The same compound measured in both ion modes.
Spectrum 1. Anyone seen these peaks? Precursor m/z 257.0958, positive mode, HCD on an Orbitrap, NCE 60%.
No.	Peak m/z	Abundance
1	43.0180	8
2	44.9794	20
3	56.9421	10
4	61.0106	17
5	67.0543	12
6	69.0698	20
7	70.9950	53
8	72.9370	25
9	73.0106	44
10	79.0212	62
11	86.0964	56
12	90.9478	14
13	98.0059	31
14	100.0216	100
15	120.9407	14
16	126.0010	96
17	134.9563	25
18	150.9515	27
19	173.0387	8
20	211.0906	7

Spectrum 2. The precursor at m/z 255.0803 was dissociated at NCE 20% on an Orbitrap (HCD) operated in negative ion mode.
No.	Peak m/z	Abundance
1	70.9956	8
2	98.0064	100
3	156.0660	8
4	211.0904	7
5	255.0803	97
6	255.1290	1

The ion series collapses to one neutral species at 256.0885 from 257.0958 as [M+H]+; 256.0876 from 255.0803 as [M-H]-.
Q: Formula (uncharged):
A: C11H16N2O3S
Q: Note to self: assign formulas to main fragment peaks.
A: from the [M-H]- precursor, 211.0904 C10H15N2OS-, 156.0660 C7H10NO3-, 98.0064 C4H4NS-
Q: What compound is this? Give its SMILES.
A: Cc1ncsc1C(=O)NC(C(=O)O)C(C)(C)C
